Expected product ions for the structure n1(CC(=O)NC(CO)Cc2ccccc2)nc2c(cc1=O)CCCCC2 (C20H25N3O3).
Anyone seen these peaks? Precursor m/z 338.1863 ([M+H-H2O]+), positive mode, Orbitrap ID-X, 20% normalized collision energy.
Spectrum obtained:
150.091(3%) <C9H12NO+>; 177.102(2%) <C10H13N2O+>; 204.113(9%) <C11H14N3O+>; 205.097(2%) <C11H13N2O2+>; 338.186(100%) <C20H24N3O2+>
